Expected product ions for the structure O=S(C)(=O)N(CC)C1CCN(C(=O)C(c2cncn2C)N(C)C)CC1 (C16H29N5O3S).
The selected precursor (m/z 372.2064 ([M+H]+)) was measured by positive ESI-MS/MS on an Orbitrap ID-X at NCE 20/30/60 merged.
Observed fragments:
BEGIN PEAKS
#1 58.0650 <37> (C3H8N+)
#2 95.0602 <39> (C5H7N2+)
#3 123.0551 <33> (C6H7N2O+)
#4 162.0583 <51> (C6H12NO2S+)
#5 204.1132 <88> (C11H14N3O+)
#6 290.1537 <35> (C12H24N3O3S+)
#7 327.1486 <100> (C14H23N4O3S+)
#8 372.2061 <44> (C16H30N5O3S+)
END PEAKS
